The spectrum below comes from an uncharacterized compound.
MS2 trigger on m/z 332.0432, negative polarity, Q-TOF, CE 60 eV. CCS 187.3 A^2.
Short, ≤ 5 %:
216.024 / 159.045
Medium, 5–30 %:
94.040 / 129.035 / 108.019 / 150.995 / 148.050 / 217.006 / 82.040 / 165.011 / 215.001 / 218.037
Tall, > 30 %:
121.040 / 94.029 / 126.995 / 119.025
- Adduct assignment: [M-H]-
- Formula: C15H12ClN3O4
- Report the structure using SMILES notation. O=C(O)Cn1ccc(NC(=O)C2=Cc3cc(Cl)ccc3OC2)n1
